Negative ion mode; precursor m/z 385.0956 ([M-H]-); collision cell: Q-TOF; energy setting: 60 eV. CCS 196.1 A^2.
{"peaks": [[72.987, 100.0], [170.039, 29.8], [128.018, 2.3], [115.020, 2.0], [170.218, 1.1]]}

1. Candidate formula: C16H17F3N4O2S
2. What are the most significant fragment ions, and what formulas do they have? 170.039 C6H8N3OS-
3. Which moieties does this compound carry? urea, benzene ring, trifluoromethyl
4. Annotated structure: CC(NC(=O)Nc1nnc(C2CCCO2)s1)c1cccc(C(F)(F)F)c1
